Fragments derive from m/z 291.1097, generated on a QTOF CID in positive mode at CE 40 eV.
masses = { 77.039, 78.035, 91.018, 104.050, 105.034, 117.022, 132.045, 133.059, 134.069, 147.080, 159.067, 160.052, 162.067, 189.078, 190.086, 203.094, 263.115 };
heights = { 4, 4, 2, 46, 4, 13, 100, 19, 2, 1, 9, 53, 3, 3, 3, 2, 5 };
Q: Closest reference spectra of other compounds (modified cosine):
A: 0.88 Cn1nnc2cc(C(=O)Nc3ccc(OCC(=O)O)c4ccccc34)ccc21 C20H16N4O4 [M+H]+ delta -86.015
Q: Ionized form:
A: [M+H]+
Q: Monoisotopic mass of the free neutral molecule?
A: 290.1015
Q: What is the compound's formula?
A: C13H14N4O4
Q: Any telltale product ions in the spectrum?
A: 105.034 = benzoyl; 77.039 = phenyl
Q: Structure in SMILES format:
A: Cn1nnc2cc(C(=O)N3CCOC(C(=O)O)C3)ccc21
